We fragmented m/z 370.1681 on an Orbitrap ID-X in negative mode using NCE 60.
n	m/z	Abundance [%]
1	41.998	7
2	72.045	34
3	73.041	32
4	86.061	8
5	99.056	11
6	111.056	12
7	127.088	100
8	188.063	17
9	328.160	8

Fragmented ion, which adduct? [M-H]-. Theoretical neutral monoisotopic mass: 371.1758. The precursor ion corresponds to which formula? C19H21FN5O2-. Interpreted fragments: 188.063 C10H7FN3-; 127.088 C6H11N2O-; 111.056 C5H7N2O-; 99.056 C4H7N2O-; 86.061 C4H8NO-; 73.041 C2H5N2O-; 72.045 C3H6NO-; 41.998 CNO-. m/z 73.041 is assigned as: C2H5N2O-. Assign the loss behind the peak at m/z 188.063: C9H14N2O2. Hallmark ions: 41.998 = cyanate. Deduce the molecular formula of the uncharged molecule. C19H22FN5O2. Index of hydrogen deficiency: 11. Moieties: amide; benzene ring; piperidine; aryl fluoride. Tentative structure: CC(=O)NCC(=O)NC1CCN(c2ccc(-c3cccc(F)c3)nn2)CC1.
